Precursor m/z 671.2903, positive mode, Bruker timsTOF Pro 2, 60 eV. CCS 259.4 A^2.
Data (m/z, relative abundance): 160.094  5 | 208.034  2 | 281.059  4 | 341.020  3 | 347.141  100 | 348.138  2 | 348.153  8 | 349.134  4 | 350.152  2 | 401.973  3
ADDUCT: [2M+Na]+
NEUTRAL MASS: 324.1508
FORMULA: C16H24N2O3S
RDBE: 6
SMILES: C1CN(CC(=O)Nc2ccc(CCCC)cc2)CCS1(=O)=O
